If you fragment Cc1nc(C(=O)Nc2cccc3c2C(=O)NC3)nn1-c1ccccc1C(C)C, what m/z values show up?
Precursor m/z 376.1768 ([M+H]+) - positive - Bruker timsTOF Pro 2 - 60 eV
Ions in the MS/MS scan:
x:77.0396; ab:12; assignment:C6H5+
x:89.0394; ab:42; assignment:C7H5+
x:91.0549; ab:100; assignment:C7H7+
x:92.0501; ab:7; assignment:C6H6N+
x:115.0546; ab:21
x:116.0584; ab:12
x:117.0590; ab:18; assignment:C8H7N+
x:118.0657; ab:17; assignment:C8H8N+
x:119.0618; ab:26; assignment:C7H7N2+
x:131.0611; ab:14; assignment:C8H7N2+
x:131.0862; ab:9
x:143.0701; ab:16
x:144.0747; ab:14
x:158.0793; ab:9
x:158.0973; ab:31
x:159.0942; ab:12
x:170.0719; ab:13; assignment:C10H8N3+
x:211.0985; ab:33; assignment:C12H11N4+
x:228.1143; ab:28; assignment:C13H14N3O+
x:358.1669; ab:11; assignment:C21H20N5O+
